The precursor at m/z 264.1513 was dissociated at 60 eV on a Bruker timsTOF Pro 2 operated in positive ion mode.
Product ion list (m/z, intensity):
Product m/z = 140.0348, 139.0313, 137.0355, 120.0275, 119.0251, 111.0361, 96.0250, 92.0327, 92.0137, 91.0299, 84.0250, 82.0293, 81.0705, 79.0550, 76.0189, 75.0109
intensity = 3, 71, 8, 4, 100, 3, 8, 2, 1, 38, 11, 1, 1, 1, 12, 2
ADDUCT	[M+H]+
NEUTRAL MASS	263.1434
FORMULA	C14H18FN3O
RDBE	7
GROUPS	urea; pyridine; pyrrolidine; aryl fluoride
SMILES	O=C(Nc1ccc(F)nc1)N1CCC(C2CCC2)C1
